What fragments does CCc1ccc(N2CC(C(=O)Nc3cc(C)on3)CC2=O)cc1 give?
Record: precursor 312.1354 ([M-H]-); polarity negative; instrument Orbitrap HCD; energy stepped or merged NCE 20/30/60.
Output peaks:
**over 30%** 97.0401, 137.0348, 179.0453, 312.1344
**5 to 30%** 41.9980, 82.0292, 96.0084, 96.0322, 109.0401, 123.0193, 174.0915, 202.0864
